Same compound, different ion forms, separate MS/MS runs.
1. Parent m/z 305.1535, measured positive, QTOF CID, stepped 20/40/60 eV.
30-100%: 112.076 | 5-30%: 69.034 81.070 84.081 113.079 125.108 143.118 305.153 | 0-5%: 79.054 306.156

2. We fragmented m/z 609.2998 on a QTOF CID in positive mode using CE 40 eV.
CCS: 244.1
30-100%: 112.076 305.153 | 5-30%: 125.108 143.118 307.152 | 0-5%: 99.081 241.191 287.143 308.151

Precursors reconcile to 304.1462 from 305.1535 as [M+H]+; 304.1463 from 609.2998 as [2M+H]+.
Assigned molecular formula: C13H24N2O4S. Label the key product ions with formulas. from the [M+H]+ precursor, 143.118 C7H15N2O+, 125.108 C7H13N2+, 112.076 C6H10NO+, 84.081 C5H10N+, 81.070 C6H9+. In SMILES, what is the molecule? O=S(=O)(CC1CCC(C)O1)N(C)CCN1CCCC1=O.
